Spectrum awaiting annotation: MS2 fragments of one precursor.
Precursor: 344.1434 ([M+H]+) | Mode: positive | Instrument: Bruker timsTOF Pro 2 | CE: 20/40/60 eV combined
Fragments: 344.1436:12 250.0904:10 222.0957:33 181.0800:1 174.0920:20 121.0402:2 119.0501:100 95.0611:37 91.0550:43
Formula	C18H21N3O2S
Groups	amide; thioether; benzene ring; pyridine
Smiles	CSCCC(NC(=O)c1cccc(C)c1)C(=O)Nc1cccnc1
